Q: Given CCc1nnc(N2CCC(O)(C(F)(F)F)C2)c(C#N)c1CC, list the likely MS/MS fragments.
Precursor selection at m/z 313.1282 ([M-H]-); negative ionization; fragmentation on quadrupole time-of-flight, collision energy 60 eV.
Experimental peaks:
68.9959=475 = CF3-
130.0404=999 = C7H4N3-
131.0608=285 = C8H7N2-
132.0559=253 = C7H6N3-
142.0407=707 = C8H4N3-
144.0204=232
158.0359=224
200.0819=344 = C11H10N3O-
CCS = 167.9
